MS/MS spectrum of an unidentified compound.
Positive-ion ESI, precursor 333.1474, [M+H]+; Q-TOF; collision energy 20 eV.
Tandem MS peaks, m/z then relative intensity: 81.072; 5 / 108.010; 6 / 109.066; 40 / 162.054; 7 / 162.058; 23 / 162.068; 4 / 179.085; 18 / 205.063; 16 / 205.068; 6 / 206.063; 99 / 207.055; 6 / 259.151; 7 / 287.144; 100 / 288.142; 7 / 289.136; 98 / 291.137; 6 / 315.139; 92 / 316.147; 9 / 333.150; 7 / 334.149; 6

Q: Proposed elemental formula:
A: C14H24N2O5S
Q: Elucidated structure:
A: CS(=O)(=O)N1CCC(NC(=O)C2(C(=O)O)CCCCC2)CC1
